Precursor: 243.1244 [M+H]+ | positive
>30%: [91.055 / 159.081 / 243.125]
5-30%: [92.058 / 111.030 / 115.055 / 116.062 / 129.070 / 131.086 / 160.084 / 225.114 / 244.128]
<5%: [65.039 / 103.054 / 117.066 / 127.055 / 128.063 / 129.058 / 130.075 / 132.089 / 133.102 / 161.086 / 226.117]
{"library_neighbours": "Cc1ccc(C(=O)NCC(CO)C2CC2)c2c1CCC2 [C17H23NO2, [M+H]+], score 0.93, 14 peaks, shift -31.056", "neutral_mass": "242.1168", "candidate_formulas": "C13H14N4O (+1.5 ppm), C9H19FO6 (+2.3 ppm), C11H19N2O2P (-5.3 ppm), C8H14F4N4 (+6.9 ppm), C7H16F2N4O3 (-7.9 ppm); 11 CHNOPSFCl formulas within 10 ppm", "formula": "C13H14N4O", "fragments": "225.114 C13H13N4+, 159.081 C11H11O+, 131.086 C10H11+, 129.070 C10H9+, 116.062 C9H8+, 115.055 C9H7+, 111.030 C3H3N4O+, 91.055 C7H7+", "smiles": "c12cc(C(=O)Nc3nnc[nH]3)ccc1CCCC2", "instrument": "Bruker timsTOF Pro 2", "collision_energy": "20/40/60 eV combined", "ccs": "159.1"}
